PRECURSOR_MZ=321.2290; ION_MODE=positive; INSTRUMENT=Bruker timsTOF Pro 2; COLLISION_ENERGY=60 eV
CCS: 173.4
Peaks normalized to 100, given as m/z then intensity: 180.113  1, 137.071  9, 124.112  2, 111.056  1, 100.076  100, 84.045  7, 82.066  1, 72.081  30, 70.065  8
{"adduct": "[M+H]+", "precursor_ion": "C17H29N4O2+", "fragments": "137.071 C7H9N2O+, 100.076 C5H10NO+, 84.045 C4H6NO+, 72.081 C4H10N+, 70.065 C4H8N+", "formula": "C17H28N4O2", "name": "6-methyl-2-{1-[(3R)-3-[(morpholin-4-yl)methyl]piperidin-1-yl]ethyl}pyrimidin-4-ol", "smiles": "C1CN(CC2CCCN(C(C)c3nc(C)cc(O)n3)C2)CCO1"}
